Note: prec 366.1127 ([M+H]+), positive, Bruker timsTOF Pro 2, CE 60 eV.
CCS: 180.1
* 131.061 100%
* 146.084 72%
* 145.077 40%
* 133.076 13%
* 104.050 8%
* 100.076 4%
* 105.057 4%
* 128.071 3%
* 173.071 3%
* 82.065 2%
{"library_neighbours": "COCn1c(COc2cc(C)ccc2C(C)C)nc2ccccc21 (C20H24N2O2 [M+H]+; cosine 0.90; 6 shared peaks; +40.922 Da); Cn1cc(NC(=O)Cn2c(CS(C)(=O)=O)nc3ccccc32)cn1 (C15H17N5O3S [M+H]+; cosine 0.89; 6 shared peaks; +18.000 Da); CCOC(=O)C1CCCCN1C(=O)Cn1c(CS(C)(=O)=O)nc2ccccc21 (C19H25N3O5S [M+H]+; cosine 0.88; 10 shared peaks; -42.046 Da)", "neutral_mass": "365.1045", "formula": "C16H19N3O5S", "rdbe": "9", "smiles": "CS(=O)(=O)Cc1nc2ccccc2n1CC(=O)N1CCCC1C(=O)O", "name": "1-{2-[2-(methanesulfonylmethyl)-1H-1,3-benzodiazol-1-yl]acetyl}pyrrolidine-2-carboxylic acid"}
